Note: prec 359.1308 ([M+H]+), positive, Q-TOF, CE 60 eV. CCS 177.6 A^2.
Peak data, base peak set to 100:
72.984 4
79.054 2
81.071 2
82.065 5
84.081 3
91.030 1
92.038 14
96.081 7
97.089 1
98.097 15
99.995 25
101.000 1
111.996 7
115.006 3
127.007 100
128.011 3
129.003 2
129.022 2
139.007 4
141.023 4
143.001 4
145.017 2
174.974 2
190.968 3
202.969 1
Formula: C15H23ClN4O2S
Smiles: Nc1ncc(Cl)cc1S(=O)(=O)N1CCCCC(N2CCCC2)C1
